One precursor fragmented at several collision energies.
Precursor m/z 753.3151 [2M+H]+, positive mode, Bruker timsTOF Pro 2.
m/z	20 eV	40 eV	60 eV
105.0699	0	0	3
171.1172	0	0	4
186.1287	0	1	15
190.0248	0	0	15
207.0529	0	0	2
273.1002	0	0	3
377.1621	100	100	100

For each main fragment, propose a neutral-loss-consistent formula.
377.1621 C21H21N4O3+, 190.0248 C8H4N3O3+, 186.1287 C13H16N+
What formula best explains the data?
C21H20N4O3
Enter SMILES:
O=C(c1cnc2[nH]c(=O)[nH]c(=O)c2c1)N1C2CCC1CC(c1ccccc1)C2
